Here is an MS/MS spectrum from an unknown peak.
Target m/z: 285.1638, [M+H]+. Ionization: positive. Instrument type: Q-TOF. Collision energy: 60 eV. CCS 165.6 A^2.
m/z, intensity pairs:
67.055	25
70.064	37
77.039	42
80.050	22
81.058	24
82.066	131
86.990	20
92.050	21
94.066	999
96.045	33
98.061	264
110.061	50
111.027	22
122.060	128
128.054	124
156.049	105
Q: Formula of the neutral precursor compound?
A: C14H24N2O2S
Q: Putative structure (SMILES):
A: C1CC(=O)N2C(C(=O)NC(C)(CC)CC)CSC12C
